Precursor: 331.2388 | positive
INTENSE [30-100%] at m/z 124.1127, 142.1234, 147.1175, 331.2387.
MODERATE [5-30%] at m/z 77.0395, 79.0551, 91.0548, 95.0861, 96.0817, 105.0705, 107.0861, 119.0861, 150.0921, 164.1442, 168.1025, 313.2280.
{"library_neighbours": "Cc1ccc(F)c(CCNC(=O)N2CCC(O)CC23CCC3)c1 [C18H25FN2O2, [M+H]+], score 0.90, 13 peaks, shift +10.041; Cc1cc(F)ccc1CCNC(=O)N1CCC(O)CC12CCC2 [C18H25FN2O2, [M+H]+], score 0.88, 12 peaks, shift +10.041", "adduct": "[M+H]+", "neutral_mass": "330.2307", "formula": "C20H30N2O2", "smiles": "Cc1cc(C)c(CCNC(=O)N2CCC(O)CC23CCC3)c(C)c1", "instrument": "Bruker timsTOF Pro 2", "collision_energy": "stepped 20/40/60 eV", "ccs": "177.7"}
